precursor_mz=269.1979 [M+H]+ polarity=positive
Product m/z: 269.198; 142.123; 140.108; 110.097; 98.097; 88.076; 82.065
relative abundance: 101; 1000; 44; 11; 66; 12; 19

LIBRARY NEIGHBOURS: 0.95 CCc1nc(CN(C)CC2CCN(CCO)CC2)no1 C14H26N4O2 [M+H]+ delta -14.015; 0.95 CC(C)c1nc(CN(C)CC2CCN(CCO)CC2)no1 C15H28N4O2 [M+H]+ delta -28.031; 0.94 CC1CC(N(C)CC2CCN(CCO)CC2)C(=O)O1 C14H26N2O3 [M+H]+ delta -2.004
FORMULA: C13H24N4O2
FRAGMENTS: 142.123 C8H16NO+; 140.108 C8H14NO+; 98.097 C6H12N+
GROUPS: alcohol, secondary amine, tertiary amine, piperidine
NAME: 2-[4-({[(5-ethyl-1,2,4-oxadiazol-3-yl)methyl]amino}methyl)piperidin-1-yl]ethan-1-ol
SMILES: CCc1nc(CNCC2CCN(CCO)CC2)no1
INSTRUMENT: Bruker timsTOF Pro 2
COLLISION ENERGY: stepped 20/40/60 eV
CCS: 161.5
